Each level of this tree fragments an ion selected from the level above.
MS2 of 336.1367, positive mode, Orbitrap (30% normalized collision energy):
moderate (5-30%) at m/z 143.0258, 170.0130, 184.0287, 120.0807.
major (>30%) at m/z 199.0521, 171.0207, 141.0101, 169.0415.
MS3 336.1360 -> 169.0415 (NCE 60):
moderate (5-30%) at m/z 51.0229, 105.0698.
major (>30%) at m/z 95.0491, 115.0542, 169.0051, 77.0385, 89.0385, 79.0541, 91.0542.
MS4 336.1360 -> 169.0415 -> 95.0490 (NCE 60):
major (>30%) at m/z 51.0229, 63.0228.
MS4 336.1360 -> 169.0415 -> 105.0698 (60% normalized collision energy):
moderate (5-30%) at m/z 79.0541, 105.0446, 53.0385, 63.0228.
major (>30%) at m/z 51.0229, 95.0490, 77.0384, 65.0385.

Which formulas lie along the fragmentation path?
C18H23ClNO3+ -(C9H13NO2)-> C9H10ClO+ -(CHClO)-> C8H9+
Q: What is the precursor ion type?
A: [M+H]+
Q: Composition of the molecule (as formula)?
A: C18H22ClNO3
Q: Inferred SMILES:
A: CCOc1c(CNCC(O)c2ccccc2)cc(Cl)cc1OC
